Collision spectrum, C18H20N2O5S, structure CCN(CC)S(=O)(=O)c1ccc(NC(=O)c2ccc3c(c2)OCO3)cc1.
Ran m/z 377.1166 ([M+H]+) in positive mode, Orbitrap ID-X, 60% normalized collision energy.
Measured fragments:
strong (>30%): 149.0228
medium (5-30%): 65.0382 72.0803
weak (<5%): 74.0960 240.0652
